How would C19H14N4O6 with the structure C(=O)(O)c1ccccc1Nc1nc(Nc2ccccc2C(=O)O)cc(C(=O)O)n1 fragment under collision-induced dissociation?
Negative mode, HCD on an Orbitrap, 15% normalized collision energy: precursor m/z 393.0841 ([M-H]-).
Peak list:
strong (>30%): 305.102 349.092 261.113
medium (5-30%): 331.081 393.082 287.092
weak (<5%): 117.045
